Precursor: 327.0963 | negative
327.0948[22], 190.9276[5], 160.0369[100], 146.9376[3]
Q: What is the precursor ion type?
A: [M-H]-
Q: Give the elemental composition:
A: C15H15F3N2O3
Q: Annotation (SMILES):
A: COC(CNC(=O)Nc1ccccc1C(F)(F)F)c1ccco1
Q: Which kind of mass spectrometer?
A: Orbitrap ID-X
Q: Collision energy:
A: 15% (normalized)
